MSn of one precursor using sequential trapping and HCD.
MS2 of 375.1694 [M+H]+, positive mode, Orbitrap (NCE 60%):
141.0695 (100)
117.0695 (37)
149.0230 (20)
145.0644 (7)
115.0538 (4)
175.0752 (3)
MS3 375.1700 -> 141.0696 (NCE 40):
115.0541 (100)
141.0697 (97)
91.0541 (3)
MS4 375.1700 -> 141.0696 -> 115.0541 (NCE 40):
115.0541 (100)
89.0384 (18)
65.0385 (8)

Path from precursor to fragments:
C23H23N2O3+ -(C12H14N2O3)-> C11H9+ -(C2H2)-> C9H7+
formula: C23H22N2O3
smiles: O=C(NCc1cccc2ccccc12)N1CCC(c2ccc3c(c2)OCO3)C1
